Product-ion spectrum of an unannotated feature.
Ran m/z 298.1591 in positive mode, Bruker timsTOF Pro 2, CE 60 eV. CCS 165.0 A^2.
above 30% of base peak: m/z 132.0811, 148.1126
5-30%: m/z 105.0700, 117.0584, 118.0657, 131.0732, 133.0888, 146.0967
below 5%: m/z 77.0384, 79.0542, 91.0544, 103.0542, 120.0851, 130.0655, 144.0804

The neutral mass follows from [M+H]+ as 298.1591 - 1.0073 = 297.1518 Da.
Accurate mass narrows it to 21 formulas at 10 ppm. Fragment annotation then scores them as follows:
C12H17F2N7 +1.6 ppm, 96%
C14H23N3O2S +2.4 ppm, 95%
C19H20FNO -3.6 ppm, 98%
C16H21F2NO2 -7.4 ppm, 98%
C14H20FN3O3 +9.9 ppm, 98%
Product-ion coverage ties C14H23N3O2S with C19H20FNO; formula assigned as C14H23N3O2S (+2.4 ppm, RDBE 5).
Fragment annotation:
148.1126 C10H14N+, loss of C4H10N2O2S
146.0967 C10H12N+, loss of C4H12N2O2S
133.0888 C9H11N+, loss of C5H13N2O2S
132.0811 C9H10N+, loss of C5H14N2O2S
131.0732 C9H9N+, loss of C5H15N2O2S
118.0657 C8H8N+, loss of C6H16N2O2S
105.0700 C8H9+, loss of C6H15N3O2S
Possible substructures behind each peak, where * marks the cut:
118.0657 *N(*)c1ccc(C)cc1C
105.0700 *c1ccc(C)cc1C
Final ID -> Cc1ccc(N2CCN(S(=O)(=O)N(C)C)CC2)c(C)c1 | C14H23N3O2S
